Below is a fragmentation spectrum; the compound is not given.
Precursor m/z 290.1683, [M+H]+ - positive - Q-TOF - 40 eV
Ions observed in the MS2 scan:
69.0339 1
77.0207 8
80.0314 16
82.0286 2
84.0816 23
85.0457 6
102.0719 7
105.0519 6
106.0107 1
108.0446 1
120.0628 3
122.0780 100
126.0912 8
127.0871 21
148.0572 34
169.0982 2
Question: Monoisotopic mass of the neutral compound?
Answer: 289.1602
Question: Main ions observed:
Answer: 148.0572 C6H8F2NO+, 122.0780 C5H10F2N+, 84.0816 C5H10N+
Question: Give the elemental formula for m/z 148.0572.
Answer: C6H8F2NO+
Question: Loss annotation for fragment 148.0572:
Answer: C7H14N2O
Question: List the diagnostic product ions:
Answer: 84.0816 = tetrahydropyridinium (piperidine type)
Question: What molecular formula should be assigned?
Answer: C13H21F2N3O2
Question: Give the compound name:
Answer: (2S)-N-(1-acetylpiperidin-4-yl)-2-(difluoromethyl)pyrrolidine-1-carboxamide
Question: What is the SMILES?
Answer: C1CC(C(F)F)N(C(=O)NC2CCN(C(C)=O)CC2)C1
